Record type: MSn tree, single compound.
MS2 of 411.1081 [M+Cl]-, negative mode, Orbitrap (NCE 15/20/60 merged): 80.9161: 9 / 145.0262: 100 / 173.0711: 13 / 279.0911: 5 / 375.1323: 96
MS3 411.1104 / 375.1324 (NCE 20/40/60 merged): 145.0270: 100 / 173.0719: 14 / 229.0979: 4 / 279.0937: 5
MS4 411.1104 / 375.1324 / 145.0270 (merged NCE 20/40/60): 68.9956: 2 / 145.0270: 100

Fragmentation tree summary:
C20H19ClF3N2O2-, minus ClH gives C20H18F3N2O2-, minus C13H14N2O2 gives C7H4F3-
Give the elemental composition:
C20H19F3N2O2
Structure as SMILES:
CCC(=O)N1CCCc2ccc(NC(=O)c3ccccc3C(F)(F)F)cc21
